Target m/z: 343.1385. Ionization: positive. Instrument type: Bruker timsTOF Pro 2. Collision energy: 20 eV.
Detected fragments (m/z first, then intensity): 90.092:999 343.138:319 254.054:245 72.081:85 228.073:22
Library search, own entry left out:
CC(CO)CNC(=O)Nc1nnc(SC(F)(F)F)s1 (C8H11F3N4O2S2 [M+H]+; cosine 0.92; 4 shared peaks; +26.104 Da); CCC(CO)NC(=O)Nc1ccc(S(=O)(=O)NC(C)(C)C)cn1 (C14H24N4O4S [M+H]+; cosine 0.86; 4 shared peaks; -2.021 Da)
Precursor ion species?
[M+H]+
Candidate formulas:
C10H20F6N4S (-0.2 ppm), C15H17F3N4O2 (+2.5 ppm), C13H25F2N2O2PS (-8.8 ppm), C15H23ClN4OS (+9.1 ppm), C20H17F3N2 (-9.2 ppm); 68 CHNOPSFCl formulas within 10 ppm
What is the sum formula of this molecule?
C15H17F3N4O2
Give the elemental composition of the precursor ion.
C15H18F3N4O2+
Write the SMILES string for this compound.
CC(CO)N(C)C(=O)Nc1cnn(-c2ccc(C(F)(F)F)cc2)c1
